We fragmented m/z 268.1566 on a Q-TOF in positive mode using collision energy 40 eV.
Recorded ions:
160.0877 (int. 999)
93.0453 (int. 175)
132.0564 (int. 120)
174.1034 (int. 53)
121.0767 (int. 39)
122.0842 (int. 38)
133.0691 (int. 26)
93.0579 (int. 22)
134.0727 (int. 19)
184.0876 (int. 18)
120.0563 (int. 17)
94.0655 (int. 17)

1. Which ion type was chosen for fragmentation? [M+H]+
2. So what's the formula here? C15H17N5
3. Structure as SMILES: Cc1ccnc(NCCCc2nnc3ccccn23)c1
